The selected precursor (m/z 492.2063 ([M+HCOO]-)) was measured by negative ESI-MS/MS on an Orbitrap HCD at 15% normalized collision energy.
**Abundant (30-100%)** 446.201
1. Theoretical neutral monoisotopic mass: 447.2082
2. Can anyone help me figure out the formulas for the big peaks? 446.201 C22H26F2N5O3-
3. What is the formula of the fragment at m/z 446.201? C22H26F2N5O3-
4. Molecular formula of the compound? C22H27F2N5O3
5. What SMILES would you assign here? CC(F)(F)c1ccc(Cn2cc(CCNC(=O)C34CCC(C(=O)O)(CC3)CC4)nn2)nc1
